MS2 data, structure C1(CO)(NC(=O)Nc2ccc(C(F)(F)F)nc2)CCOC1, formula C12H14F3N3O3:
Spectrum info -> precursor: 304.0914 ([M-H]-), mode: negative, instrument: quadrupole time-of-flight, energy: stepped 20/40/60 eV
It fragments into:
142.0505 = 541 "C6H8NO3-"; 161.0340 = 1000 "C6H4F3N2-"; 162.0318 = 57
